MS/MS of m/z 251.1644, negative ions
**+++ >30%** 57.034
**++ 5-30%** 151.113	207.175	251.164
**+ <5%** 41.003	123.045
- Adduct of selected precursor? [M-H]-
- Possible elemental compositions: C9H25N4O2P (+0.6 ppm), C13H26F2S (-2.6 ppm), C15H24O3 (-3.4 ppm); 5 CHNOPSFCl formulas within 5 ppm
- What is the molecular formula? C15H24O3
- Label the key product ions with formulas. 207.175 C14H23O-; 151.113 C10H15O-; 57.034 C3H5O-
- Candidate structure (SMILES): C(CC(=O)O)C(C=CC(=C)CCC(C)=O)C(C)C
- MS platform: Orbitrap ID-X
- Which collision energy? NCE 20
